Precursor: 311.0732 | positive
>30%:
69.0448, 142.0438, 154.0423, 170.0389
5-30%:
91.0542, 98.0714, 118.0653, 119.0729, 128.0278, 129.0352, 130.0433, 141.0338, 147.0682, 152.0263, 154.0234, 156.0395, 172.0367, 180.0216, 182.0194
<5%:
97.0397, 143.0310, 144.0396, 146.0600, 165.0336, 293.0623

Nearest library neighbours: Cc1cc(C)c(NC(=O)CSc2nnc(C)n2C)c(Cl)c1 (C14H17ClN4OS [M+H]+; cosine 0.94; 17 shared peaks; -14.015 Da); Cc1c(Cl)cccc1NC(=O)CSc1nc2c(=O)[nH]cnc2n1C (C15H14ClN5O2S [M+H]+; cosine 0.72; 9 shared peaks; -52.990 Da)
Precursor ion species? [M+H]+
Possible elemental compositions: C13H15ClN4OS (+1.3 ppm), C12H13F3O6 (-1.6 ppm), C14H16ClN2O2P (+6.9 ppm), C8H9F3N6O4 (+7.1 ppm); 71 CHNOPSFCl formulas within 10 ppm
Neutral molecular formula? C13H15ClN4OS
Fragmentation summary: 180.0216 C9H7ClNO+, 170.0389 C6H8N3OS+, 154.0423 C8H9ClN+, 152.0263 C8H7ClN+, 142.0438 C5H8N3S+, 130.0433 C4H8N3S+, 119.0729 C8H9N+, 98.0714 C4H8N3+
Can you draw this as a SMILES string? Cc1ccc(NC(=O)CSc2nnc(C)n2C)c(Cl)c1
Name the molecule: N-(2-chloro-4-methylphenyl)-2-[(4,5-dimethyl-4H-1,2,4-triazol-3-yl)sulfanyl]acetamide
Instrument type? Bruker timsTOF Pro 2
CE: 40 eV
CCS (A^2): 173.3
